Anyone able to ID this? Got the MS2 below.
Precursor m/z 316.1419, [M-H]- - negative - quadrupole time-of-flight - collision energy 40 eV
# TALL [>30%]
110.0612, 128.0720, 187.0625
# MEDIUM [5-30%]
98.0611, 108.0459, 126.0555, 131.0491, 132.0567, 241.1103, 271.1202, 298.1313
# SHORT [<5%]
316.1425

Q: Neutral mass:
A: 317.1488
Q: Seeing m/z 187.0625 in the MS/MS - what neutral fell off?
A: C6H11NO2
Q: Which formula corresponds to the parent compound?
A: C15H19N5O3
Q: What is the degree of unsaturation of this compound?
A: 9
Q: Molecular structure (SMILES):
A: Cc1[nH]nc2ncc(C(=O)NCC3(C(N)=O)CCOCC3)cc12
